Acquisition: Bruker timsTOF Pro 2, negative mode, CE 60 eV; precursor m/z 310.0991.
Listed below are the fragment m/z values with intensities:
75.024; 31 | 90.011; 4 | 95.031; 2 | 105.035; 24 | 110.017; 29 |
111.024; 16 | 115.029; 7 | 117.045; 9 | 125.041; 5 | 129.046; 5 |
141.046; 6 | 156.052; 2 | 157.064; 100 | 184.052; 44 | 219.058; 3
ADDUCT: [M-H]-
PRECURSOR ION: C17H13FN3O2-
FORMULA: C17H14FN3O2
RDBE: 12
SMILES: COc1ccc(C(=O)Nc2ccc(-c3ncc[nH]3)cc2)c(F)c1
